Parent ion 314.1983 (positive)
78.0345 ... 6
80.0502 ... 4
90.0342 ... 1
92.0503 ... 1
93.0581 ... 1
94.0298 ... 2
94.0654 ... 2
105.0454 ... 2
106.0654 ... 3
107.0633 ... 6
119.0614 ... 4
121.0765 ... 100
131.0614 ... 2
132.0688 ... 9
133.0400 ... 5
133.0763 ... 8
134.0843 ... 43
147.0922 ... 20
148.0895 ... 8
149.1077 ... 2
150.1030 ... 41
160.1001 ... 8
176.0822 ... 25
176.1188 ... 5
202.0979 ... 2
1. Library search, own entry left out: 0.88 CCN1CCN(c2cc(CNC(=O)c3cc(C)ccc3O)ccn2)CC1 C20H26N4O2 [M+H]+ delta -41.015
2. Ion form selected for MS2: [M+H]+
3. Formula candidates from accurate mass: C17H23N5O (+2.4 ppm), C13H28FNO6 (+3.1 ppm), C12H23F4N5 (+6.6 ppm); 16 CHNOPSFCl formulas within 10 ppm
4. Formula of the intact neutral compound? C17H23N5O
5. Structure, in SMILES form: C1CN(CC)CCN1c1cc(CNC(=O)c2ccc[nH]2)ccn1
6. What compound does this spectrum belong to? N-{[2-(4-ethylpiperazin-1-yl)pyridin-4-yl]methyl}-1H-pyrrole-2-carboxamide
7. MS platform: Bruker timsTOF Pro 2
8. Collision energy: 60 eV
9. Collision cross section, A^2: 182.6
